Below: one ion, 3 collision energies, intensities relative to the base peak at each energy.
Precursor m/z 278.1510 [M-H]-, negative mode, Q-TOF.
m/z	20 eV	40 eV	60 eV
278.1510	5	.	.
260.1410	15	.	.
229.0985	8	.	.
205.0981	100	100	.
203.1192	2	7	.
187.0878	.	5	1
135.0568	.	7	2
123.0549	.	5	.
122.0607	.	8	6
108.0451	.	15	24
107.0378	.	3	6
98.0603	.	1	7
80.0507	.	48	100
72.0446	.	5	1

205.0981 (C11H13N2O2-) is most intense at low collision energy but is overtaken by 80.0507 (C5H6N-) at high collision energy.
1. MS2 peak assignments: 260.1410 C14H18N3O2-; 205.0981 C11H13N2O2-; 108.0451 C6H6NO-; 80.0507 C5H6N-
2. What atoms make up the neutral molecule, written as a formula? C14H21N3O3
3. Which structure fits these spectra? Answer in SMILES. CNC(=O)CC1(O)CCCN(C(=O)c2[nH]ccc2C)C1
